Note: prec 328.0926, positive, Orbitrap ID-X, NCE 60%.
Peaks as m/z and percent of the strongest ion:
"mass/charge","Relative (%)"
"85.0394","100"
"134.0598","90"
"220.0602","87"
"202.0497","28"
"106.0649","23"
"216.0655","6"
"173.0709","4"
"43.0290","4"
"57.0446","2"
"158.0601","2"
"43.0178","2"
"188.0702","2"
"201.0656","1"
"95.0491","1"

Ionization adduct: [M+H]+
Neutral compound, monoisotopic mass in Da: 327.0855
Precursor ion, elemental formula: C16H14N3O5+
Elemental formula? C16H13N3O5
Rings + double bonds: 12
Identify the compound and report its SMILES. CC(=O)Oc1c(C(=O)c2nnc(C)o2)c(=O)n(C)c2ccccc12
Proposed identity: 1-methyl-3-[(5-methyl-1,3,4-oxadiazol-2-yl)carbonyl]-2-oxo-1,2-dihydro-4-quinolinyl acetate
